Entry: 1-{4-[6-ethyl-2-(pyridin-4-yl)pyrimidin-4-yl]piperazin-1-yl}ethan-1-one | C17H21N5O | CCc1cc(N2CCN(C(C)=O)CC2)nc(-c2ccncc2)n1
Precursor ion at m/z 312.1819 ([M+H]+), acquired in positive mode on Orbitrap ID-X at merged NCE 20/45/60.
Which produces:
m=43.0177;h=3 m=70.0649;h=13 m=80.0491;h=4 m=86.0598;h=2 m=105.0444;h=7 m=112.0755;h=20
m=131.0601;h=4 m=186.1025;h=3 m=200.1182;h=3 m=201.1134;h=7 m=212.1056;h=3 m=213.1135;h=7
m=227.1291;h=46 m=253.1447;h=3 m=270.1714;h=28 m=312.1821;h=100
